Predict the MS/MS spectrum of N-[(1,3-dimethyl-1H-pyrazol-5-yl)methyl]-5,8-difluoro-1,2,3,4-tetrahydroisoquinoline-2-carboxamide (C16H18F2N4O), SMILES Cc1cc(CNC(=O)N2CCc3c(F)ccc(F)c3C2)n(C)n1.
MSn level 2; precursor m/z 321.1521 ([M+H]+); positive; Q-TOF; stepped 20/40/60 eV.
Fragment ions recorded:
95.0612 5
97.0769 20
109.0769 51
113.0831 4
152.0826 100
153.0517 4
170.0786 6
178.0472 3
196.0576 12
209.0745 9
321.1524 89
